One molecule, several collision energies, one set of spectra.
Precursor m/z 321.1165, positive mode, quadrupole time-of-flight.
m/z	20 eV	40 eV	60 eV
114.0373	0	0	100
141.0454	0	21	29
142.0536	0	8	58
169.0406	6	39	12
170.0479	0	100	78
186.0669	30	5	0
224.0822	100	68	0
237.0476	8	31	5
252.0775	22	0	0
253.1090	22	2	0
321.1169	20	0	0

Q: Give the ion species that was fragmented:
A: [M+H]+
Q: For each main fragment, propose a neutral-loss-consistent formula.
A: 252.0775 C14H10N3O2+, 237.0476 C11H7F2N2O2+, 224.0822 C13H10N3O+, 170.0479 C10H6N2O+
Q: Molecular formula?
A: C15H14F2N4O2
Q: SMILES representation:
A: CC(C#N)CNC(=O)c1c[nH]nc1-c1cccc(OC(F)F)c1
